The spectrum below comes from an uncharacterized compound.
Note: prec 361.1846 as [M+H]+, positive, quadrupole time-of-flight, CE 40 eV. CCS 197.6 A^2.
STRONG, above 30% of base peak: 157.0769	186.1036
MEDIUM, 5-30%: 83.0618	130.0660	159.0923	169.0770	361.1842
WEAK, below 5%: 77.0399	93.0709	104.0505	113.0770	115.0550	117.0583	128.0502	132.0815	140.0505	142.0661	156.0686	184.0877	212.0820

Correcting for [M+H]+, the parent compound comes out at 361.1846 - 1.0073 = 360.1773 Da.
Entry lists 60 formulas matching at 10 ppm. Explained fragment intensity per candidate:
C11H21FN10O3 -2.5 ppm, 100%
C19H22F2N4O +3.2 ppm, 100%
C22H21FN4 +6.4 ppm, 99%
Fragments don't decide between C19H22F2N4O and C11H21FN10O3 here. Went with C19H22F2N4O (+3.2 ppm, RDBE 10).
Observed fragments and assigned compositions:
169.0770 C8H10FN2O+, loss of C11H13FN2
159.0923 C7H12FN2O+, loss of C12H11FN2
157.0769 C7H10FN2O+, loss of C12H13FN2
130.0660 C6H9FNO+, loss of C13H14FN3
83.0618 C4H7N2+, loss of C15H16F2N2O
Answer: C19H22F2N4O, C1CC(C(F)F)CCC1NC(=O)N1Cc2cnn(-c3ccccc3)c2C1
